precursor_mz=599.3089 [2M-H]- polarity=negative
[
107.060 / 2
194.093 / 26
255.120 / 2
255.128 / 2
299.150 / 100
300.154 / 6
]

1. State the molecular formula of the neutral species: C16H20N4O2
2. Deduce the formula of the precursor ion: C32H39N8O4-
3. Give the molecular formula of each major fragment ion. 299.150 C16H19N4O2-; 194.093 C9H12N3O2-
4. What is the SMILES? CC1Cc2c(C(=O)NCCc3cccnc3)n[nH]c2C(C)O1
5. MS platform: Bruker timsTOF Pro 2
6. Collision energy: 40 eV
7. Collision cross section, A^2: 245.6
